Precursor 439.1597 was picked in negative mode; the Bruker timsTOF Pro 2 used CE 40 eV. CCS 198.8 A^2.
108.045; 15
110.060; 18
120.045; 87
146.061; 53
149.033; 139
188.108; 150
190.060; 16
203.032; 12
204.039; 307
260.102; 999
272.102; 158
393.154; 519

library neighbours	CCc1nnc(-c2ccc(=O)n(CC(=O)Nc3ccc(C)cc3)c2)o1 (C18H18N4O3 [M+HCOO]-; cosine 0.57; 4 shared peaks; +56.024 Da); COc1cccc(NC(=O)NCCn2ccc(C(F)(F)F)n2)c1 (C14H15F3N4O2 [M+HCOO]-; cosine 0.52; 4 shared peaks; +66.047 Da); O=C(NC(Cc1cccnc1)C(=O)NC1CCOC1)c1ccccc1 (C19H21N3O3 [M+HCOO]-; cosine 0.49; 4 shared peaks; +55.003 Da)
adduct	[M+HCOO]-
candidate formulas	C12H29F2N4O4PS (-0.1 ppm), C19H21F3N4O2 (-0.4 ppm), C24H26O3S (+3.1 ppm), C12H18F4N10O (+3.5 ppm), C21H22N4O4 (-6.6 ppm); 121 CHNOPSFCl formulas within 10 ppm
formula	C19H21F3N4O2
groups	amide; benzene ring; piperidine; pyrazole; trifluoromethyl
smiles	Cn1cc(CNC(=O)C2CCCN(C(=O)c3ccccc3)C2)c(C(F)(F)F)n1
